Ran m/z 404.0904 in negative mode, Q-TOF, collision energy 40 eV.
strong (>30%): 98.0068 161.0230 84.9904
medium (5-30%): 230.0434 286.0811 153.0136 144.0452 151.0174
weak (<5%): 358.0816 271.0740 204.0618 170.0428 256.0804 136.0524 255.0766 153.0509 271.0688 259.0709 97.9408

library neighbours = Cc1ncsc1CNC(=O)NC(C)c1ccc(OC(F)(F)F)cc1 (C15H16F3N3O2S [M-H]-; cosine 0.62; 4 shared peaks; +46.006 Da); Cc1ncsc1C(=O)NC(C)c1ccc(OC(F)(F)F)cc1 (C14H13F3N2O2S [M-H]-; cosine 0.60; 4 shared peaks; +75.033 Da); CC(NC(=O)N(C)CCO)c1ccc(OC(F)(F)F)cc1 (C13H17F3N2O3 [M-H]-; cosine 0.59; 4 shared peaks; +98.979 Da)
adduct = [M+HCOO]-
formula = C15H16F3N3O2S
fragments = 161.0230 C7H4F3O-, 98.0068 C4H4NS-, 84.9904 CF3O-
smiles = Cc1cnc(CNC(=O)NC(C)c2ccc(OC(F)(F)F)cc2)s1
